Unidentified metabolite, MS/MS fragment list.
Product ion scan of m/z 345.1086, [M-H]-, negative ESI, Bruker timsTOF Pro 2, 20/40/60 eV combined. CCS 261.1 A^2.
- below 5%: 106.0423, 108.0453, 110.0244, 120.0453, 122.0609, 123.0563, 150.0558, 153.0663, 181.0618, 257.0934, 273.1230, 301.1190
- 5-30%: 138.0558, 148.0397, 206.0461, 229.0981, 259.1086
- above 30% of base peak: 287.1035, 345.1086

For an [M-H]- ion, the uncharged species has mass 345.1086 + 1.0073 = 346.1159 Da.
How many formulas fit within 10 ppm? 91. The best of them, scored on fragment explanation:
C12H19ClN6O4 +0.7 ppm, 100%
C11H19N6O5P +1.2 ppm, 100%
C17H18N2O6 -1.8 ppm, 100%
C10H15FN8O5 +2.7 ppm, 100%
C10H18N8O4S -3.7 ppm, 100%
Tied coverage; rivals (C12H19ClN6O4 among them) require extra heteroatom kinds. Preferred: C17H18N2O6, -1.8 ppm, RDBE 10.
Main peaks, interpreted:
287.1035 C15H15N2O4-, loss of C2H2O2
229.0981 C13H13N2O2-, loss of C4H4O4
206.0461 C10H8NO4-, loss of C7H9NO2
148.0397 C8H6NO2-, loss of C9H11NO4
138.0558 C7H8NO2-, loss of C10H9NO4
Everything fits O1CCCC1c1ocnc1C(=O)NCc1cccc(OCC(=O)O)c1, a C17H18N2O6 molecule.
